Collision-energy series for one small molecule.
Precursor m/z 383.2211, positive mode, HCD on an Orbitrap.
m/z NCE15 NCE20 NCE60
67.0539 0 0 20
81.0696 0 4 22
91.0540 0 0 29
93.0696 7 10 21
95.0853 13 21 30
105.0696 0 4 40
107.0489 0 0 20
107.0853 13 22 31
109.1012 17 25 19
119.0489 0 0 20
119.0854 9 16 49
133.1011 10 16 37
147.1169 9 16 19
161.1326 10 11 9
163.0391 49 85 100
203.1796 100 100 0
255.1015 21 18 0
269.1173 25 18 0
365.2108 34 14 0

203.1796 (C15H23+) rules the low-energy spectrum, and 163.0391 (C9H7O3+) rules the high-energy one.
1. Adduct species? [M+H]+
2. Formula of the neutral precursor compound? C24H30O4
3. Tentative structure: CC1=CCC2C(C)(C)C(O)CCC2(C)C1COc1ccc2ccc(=O)oc2c1
4. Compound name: (3'alpha,5'alpha,9'xi,10'beta)-O-(3-Hydroxy-7-drimen-11-yl)umbelliferone
